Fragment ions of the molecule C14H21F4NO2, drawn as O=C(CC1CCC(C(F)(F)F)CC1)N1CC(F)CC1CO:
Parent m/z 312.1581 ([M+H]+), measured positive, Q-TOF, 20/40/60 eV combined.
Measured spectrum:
strong (>30%): 102.072 [C5H9FN+] 120.082 [C5H11FNO+] 312.158 [C14H22F4NO2+]
medium (5-30%): 82.066 [C5H8N+] 97.045 [C6H6F+] 125.076 [C8H10F+] 145.083 [C8H11F2+] 165.089 [C8H12F3+]
Ion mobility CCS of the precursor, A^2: 169.4
